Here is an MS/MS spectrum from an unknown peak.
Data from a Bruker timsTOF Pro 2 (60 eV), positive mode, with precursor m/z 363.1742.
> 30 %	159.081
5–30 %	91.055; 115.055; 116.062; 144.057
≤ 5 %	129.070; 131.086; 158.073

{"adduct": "[M+H]+", "formula": "C19H26N2O3S", "smiles": "Cc1cc2cc(CN3CCCN(S(=O)(=O)C4CC4)CC3)oc2cc1C"}
